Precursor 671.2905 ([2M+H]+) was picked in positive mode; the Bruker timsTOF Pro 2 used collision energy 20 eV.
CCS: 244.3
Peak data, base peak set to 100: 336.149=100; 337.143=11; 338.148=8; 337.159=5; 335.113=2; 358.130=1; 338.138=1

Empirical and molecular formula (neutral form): C15H21N5O2S
Elemental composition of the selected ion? C30H43N10O4S2+
Degree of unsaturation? 8
